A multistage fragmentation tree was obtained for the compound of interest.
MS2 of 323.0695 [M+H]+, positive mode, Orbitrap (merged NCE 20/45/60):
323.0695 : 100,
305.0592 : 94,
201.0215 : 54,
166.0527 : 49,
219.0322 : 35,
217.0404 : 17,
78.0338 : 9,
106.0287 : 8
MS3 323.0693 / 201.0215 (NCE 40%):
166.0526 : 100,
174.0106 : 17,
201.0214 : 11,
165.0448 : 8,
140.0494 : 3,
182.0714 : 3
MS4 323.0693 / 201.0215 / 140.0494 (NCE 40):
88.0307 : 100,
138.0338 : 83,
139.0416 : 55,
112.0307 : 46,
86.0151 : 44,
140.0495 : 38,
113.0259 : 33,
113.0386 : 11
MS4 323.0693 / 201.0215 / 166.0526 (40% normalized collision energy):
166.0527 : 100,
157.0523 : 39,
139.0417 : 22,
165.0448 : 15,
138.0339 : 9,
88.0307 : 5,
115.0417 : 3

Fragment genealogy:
C17H12ClN4O+, minus C6H6N2O gives C11H6ClN2+, minus CClN gives C10H6N+
C17H12ClN4O+, minus C6H6N2O gives C11H6ClN2+, minus Cl gives C11H6N2+
Q: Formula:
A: C17H11ClN4O
Q: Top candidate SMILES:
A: O=C(Nc1cc(Cl)cc2c1[nH]c1cnccc12)c1cccnc1
